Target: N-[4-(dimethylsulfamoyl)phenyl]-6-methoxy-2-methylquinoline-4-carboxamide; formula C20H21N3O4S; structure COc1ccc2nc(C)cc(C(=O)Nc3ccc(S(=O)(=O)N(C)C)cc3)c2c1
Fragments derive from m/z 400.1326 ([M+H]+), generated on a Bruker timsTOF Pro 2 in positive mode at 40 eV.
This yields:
#mz,I(rel),ion
171.0683,75,
172.0760,76,C11H10NO+
173.0838,127,C11H11NO+
200.0712,212,C12H10NO2+
248.0949,27,
260.0936,24,
262.1104,111,
263.1175,125,C17H15N2O+
276.0889,35,C17H12N2O2+
291.1130,999,C18H15N2O2+
292.1194,556,
307.1077,37,
357.0888,20,C18H17N2O4S+
400.1325,109,C20H22N3O4S+
Ion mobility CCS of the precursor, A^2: 197.2
